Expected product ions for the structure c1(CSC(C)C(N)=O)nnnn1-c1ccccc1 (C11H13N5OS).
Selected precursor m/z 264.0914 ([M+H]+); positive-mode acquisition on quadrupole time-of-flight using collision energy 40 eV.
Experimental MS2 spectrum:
# > 30 %
131.0607
# 5–30 %
77.0393 [C6H5+] / 104.0505 / 119.0611 / 145.0761 / 159.0570 / 163.0334
# ≤ 5 %
133.0757
Ion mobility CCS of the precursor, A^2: 155.1
